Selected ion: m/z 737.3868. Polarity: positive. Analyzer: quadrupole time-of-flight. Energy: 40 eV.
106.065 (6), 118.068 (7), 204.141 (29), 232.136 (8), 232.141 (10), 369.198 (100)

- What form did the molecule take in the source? [2M+H]+
- Empirical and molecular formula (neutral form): C19H26F2N2O3
- Write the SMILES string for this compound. CC(C)(C)CC(=O)Nc1ccc(CC(=O)N2CCOCC(F)(F)C2)cc1
